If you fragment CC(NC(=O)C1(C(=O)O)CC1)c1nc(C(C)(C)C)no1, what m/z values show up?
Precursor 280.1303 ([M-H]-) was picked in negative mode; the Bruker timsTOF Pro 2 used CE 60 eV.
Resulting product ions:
weak (0-5%):
123.032 [C6H5NO2-]	135.054 [C7H7N2O-]
medium (5-30%):
85.030 [C4H5O2-]	85.040	108.047 [C6H6NO-]	108.051	109.040 [C5H5N2O-]
strong (30-100%):
84.046 [C4H6NO-]	110.036 [C4H4N3O-]
CCS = 175.9
